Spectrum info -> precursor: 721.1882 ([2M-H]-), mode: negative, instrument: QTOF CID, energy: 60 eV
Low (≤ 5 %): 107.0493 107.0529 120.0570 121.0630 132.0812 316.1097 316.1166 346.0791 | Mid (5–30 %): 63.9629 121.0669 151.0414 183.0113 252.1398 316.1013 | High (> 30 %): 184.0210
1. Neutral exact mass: 361.0984
2. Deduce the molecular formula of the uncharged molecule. C18H19NO5S
3. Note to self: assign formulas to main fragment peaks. 316.1013 C17H18NO3S-; 121.0669 C8H9O-; 63.9629 O2S-
4. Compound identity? 1-[(3-methoxyphenyl)methanesulfonyl]-1,2,3,4-tetrahydroquinoline-4-carboxylic acid
5. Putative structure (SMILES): c1ccc(OC)cc1CS(=O)(=O)N1CCC(C(=O)O)c2ccccc21
